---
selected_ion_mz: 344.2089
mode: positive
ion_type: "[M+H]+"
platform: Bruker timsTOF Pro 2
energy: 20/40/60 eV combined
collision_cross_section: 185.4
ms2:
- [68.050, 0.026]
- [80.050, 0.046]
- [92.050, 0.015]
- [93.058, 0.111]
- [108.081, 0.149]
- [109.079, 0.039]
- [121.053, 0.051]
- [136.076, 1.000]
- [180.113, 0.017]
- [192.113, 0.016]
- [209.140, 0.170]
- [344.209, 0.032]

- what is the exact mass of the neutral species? 343.2008
- Molecular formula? C18H25N5O2
- How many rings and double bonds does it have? 9
- Structural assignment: Cc1c(C2CN(C(=O)c3cc[nH]c3C(C)C)CC2C(N)=O)cnn1C
